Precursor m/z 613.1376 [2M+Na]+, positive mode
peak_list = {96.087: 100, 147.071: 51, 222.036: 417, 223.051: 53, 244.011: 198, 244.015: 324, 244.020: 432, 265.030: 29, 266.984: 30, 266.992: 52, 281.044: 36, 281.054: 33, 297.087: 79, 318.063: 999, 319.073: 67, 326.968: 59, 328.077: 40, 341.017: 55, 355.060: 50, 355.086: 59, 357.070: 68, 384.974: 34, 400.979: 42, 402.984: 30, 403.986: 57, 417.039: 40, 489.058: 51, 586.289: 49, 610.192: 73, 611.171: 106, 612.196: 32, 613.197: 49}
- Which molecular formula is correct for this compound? C11H13N5O3S
- Major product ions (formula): 318.063 C11H13N5NaO3S+
- What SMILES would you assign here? c1(-c2nnc(SCC(=O)NC(=O)NC)n2C)ccco1
- Compound: 1-(2-{[5-(furan-2-yl)-4-methyl-4H-1,2,4-triazol-3-yl]sulfanyl}acetyl)-3-methylurea
- Which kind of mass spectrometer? Bruker timsTOF Pro 2
- Energy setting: stepped 20/40/60 eV
- CCS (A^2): 227.0
